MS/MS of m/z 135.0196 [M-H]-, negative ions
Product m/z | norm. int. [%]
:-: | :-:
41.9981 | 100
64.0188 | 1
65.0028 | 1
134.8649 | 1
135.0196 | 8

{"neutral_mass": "136.0273", "candidate_formulas": "C6H4N2O2 (-2.9 ppm)", "formula": "C6H4N2O2", "fragments": "41.9981 CNO-", "diagnostic_ions": "41.9981 = cyanate", "name": "Eniluracil", "smiles": "C#Cc1c[nH]c(=O)[nH]c1=O", "instrument": "Orbitrap ID-X", "collision_energy": "NCE 30"}
